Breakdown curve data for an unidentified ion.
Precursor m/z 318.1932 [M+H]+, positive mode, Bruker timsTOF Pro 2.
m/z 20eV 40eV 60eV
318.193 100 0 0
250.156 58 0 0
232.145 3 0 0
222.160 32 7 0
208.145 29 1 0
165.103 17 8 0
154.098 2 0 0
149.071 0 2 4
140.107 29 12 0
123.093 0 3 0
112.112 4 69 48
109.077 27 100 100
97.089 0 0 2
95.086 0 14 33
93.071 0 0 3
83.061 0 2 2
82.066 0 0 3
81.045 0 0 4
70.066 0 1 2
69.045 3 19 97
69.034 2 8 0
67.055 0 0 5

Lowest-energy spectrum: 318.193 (C16H24N5O2+) on top. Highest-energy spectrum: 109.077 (C6H9N2+) on top.
Fragment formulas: 250.156 C13H20N3O2+; 222.160 C12H20N3O+; 208.145 C11H18N3O+; 165.103 C9H13N2O+; 140.107 C8H14NO+; 112.112 C7H14N+; 109.077 C6H9N2+; 69.045 C3H5N2+
From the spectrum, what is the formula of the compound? C16H23N5O2
What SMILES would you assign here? CC(C)C(NC(=O)C(C)(C)n1cccn1)c1nc(C2CC2)no1
